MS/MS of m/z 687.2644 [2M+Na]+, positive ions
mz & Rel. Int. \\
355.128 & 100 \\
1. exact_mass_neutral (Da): 332.1372
2. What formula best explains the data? C17H20N2O5
3. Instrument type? Bruker timsTOF Pro 2
4. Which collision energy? 60 eV
5. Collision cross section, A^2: 240.7
